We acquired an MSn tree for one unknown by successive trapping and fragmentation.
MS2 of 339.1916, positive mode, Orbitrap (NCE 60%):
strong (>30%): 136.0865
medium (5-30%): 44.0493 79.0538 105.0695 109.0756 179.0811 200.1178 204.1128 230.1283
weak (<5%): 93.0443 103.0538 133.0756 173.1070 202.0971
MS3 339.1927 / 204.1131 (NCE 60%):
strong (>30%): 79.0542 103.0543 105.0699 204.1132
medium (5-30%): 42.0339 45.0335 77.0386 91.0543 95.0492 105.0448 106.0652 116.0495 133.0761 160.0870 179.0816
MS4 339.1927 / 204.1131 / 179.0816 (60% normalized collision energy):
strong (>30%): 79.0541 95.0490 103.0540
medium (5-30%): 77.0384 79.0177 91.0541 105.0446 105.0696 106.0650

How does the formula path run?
C18H23N6O+, minus C7H9N3 gives C11H14N3O+
1. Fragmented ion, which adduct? [M+H]+
2. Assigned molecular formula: C18H22N6O
3. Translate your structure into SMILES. Cc1cncnc1N1CCN(C(=O)c2cc3c(nn2)CCCC3)CC1
4. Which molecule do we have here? 3-(4-(5-Methylpyrimidin-4-yl)piperazine-1-carbonyl)-5,6,7,8-tetrahydrocinnoline
